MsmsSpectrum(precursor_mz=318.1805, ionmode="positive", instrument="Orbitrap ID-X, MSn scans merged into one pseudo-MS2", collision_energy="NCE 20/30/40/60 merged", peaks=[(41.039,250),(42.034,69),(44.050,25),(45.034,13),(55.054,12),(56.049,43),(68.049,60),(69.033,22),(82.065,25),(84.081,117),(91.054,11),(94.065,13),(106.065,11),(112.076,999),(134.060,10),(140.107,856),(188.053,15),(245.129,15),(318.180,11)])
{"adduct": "[M+H]+", "formula": "C17H23N3O3", "smiles": "CNC(=O)c1cccc(NC(=O)C2(N3CCOCC3)CCC2)c1"}
